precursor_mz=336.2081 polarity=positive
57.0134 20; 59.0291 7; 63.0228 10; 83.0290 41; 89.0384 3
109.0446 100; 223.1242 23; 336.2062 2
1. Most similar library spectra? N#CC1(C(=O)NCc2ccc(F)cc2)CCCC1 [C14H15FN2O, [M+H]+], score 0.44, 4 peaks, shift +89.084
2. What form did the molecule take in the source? [M+H]+
3. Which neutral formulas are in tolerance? C18H26FN3O2 (-0.2 ppm), C20H30ClNO (-2.3 ppm), C13H27ClFN7 (+2.3 ppm), C21H25N3O (+3.2 ppm), C11H23F2N9O (+4.4 ppm); 10 CHNOPSFCl formulas within 5 ppm
4. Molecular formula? C18H26FN3O2
5. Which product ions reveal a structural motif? 109.0446 = fluorobenzyl
6. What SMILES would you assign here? CCC(CC)NC(=O)NCC1CC(=O)N(Cc2ccc(F)cc2)C1
7. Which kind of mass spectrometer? Orbitrap ID-X, MSn scans merged into one pseudo-MS2
8. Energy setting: merged NCE 15/20/40/60
